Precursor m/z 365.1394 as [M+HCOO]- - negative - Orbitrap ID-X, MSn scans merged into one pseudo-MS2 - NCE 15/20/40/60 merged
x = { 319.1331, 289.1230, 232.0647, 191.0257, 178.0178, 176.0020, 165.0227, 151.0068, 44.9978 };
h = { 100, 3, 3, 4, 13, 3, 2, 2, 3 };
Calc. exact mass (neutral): 320.1404
Candidate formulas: C11H18F2N6O3 (+1.1 ppm), C16H21ClN4O (+2.5 ppm), C18H21FO4 (-3.7 ppm), C9H23F2N4O4P (-4.1 ppm); 22 CHNOPSFCl formulas within 5 ppm
Which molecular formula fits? C16H21ClN4O
Peak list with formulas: 319.1331 C16H20ClN4O-; 289.1230 C15H18ClN4-; 178.0178 C8H5ClN3-; 176.0020 C8H3ClN3-
2D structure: Clc1ccc2c(NCCCCN3CCOCC3)ncnc2c1
